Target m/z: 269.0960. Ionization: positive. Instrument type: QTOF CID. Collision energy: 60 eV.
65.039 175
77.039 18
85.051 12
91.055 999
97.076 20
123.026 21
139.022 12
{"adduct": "[M+H]+", "formula": "C12H16N2O3S", "smiles": "Cc1ccc(S(=O)(=O)N2CCNC(=O)CC2)cc1", "name": "1-(4-methylbenzenesulfonyl)-1,4-diazepan-5-one"}
